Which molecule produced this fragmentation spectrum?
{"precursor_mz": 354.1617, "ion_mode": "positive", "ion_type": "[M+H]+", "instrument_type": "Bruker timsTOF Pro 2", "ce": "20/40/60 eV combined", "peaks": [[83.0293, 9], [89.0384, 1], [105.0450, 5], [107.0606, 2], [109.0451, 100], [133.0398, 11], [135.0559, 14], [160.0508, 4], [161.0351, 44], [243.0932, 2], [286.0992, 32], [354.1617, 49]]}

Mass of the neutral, [M+H]+ basis: 354.1617 - 1.0073 = 353.1544 Da
Mass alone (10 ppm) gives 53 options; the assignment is C20H20FN3O2, error +1.3 ppm, RDBE 12.
Explained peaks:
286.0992 C15H13FN3O2+, loss of C5H8
161.0351 C8H5N2O2+, loss of C12H16FN
160.0508 C8H6N3O+, loss of C12H15FO
133.0398 C7H5N2O+, loss of C13H16FNO
109.0451 C7H6F+, loss of C13H15N3O2; fluorobenzyl
105.0450 C6H5N2+, loss of C14H16FNO2
Structural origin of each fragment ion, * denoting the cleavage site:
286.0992 *N(Cc1cccc(F)c1)C(=O)c1ccc2[nH]c(=O)[nH]c2c1
161.0351 *C(=O)c1ccc2[nH]c(=O)[nH]c2c1
133.0398 *c1ccc2[nH]c(=O)[nH]c2c1
109.0451 *Cc1cccc(F)c1
These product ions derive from O=C(c1ccc2[nH]c(=O)[nH]c2c1)N(Cc1cccc(F)c1)C1CCCC1, molecular formula C20H20FN3O2.
